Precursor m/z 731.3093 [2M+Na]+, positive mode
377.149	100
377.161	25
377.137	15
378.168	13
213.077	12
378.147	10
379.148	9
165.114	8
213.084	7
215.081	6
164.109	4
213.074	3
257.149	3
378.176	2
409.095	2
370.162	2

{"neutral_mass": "354.1613", "formula": "C17H26N2O4S", "smiles": "CC(C)c1ccc(S(=O)(=O)N2CCC(C(=O)NCCO)CC2)cc1", "instrument": "Bruker timsTOF Pro 2", "collision_energy": "60 eV", "ccs": "275.9"}
